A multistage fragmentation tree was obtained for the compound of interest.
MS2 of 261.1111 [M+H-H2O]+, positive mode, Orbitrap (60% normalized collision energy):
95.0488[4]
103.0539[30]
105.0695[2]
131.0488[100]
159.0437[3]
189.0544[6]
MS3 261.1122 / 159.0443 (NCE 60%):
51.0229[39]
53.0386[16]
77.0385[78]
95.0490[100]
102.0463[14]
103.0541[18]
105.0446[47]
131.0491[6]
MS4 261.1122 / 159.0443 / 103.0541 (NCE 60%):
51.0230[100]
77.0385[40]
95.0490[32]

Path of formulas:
C15H17O4+, minus C5H10O2 gives C10H7O2+, minus C2O2 gives C8H7+
1. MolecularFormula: C15H18O5
2. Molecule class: Phenylpropanoids and polyketides > Coumarins and derivatives
3. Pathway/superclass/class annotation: Shikimates and Phenylpropanoids > Coumarins > Simple coumarins
4. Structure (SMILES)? COc1ccc2ccc(=O)oc2c1CC(O)C(C)(C)O
5. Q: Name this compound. Meranzin
